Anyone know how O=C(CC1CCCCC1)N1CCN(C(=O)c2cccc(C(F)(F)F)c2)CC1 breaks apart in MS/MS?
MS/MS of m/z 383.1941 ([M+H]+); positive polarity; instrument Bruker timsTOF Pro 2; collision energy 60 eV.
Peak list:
above 30% of base peak: 145.027 [C7H4F3+],173.022 [C8H4F3O+]
5-30%: 97.101 [C7H13+]
below 5%: 216.064 [C10H9F3NO+]
